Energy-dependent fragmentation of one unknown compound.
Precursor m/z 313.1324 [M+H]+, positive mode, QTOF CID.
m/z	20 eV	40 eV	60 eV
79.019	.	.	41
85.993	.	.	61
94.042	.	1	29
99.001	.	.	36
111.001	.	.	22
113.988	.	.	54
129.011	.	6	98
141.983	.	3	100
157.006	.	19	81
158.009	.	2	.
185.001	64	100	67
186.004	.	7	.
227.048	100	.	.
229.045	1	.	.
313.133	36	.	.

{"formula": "C15H21ClN2O3", "smiles": "CCCOc1c(Cl)cc(C(=O)N2CCC(N)C2)cc1OC", "name": "(3R)-1-(3-chloro-5-methoxy-4-propoxybenzoyl)pyrrolidin-3-amine"}
